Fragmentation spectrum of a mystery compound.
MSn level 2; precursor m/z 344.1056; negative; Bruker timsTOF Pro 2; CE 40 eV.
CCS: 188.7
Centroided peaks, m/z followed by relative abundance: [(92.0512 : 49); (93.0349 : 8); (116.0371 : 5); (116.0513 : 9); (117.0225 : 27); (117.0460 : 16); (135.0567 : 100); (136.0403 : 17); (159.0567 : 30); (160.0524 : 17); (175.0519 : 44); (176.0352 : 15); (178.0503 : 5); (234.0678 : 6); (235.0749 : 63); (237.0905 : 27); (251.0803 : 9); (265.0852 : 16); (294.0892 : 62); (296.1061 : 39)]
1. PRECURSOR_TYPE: [M-H]-
2. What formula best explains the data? C17H16FN3O4
3. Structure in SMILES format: COC(=O)c1ccc(F)c(NCC(=O)Nc2ccc(C(N)=O)cc2)c1
